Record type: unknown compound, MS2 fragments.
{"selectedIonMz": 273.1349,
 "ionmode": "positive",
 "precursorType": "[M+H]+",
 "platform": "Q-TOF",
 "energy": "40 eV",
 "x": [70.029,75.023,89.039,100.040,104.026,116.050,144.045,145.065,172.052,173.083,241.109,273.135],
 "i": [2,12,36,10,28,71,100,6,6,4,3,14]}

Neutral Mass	272.1273
Precursor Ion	C14H17N4O2+
Fragments	173.083 C9H9N4+, 172.052 C9H6N3O+, 145.065 C10H9O+, 144.045 C9H6NO+, 116.050 C8H6N+, 100.040 C4H6NO2+, 89.039 C7H5+, 75.023 C6H3+
Formula	C14H16N4O2
Rdbe	9
Groups	amide; methoxy; benzene ring; pyrrolidine
Smiles	COC1CCN(C(=O)c2ccc(-n3ccnn3)cc2)C1
